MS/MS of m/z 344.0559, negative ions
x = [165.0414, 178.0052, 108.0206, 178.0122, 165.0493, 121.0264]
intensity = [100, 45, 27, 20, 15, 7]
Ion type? [M-H]-
Predicted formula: C15H12ClN5O3
SMILES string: c1(NC(=O)c2cc(-c3cccc(Cl)c3)no2)ccn(CC(N)=O)n1
Which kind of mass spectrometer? Bruker timsTOF Pro 2
Collision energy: 40 eV
Collision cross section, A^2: 187.5
